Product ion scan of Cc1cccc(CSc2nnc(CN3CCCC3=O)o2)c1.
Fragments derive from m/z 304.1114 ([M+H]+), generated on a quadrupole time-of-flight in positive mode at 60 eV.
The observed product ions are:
DOMINANT (above 30% of base peak) at m/z 105.071 [C8H9+],77.039 [C6H5+],79.055 [C6H7+].
INTERMEDIATE (5-30%) at m/z 103.055 [C8H7+].
Ion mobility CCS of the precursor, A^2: 174.1
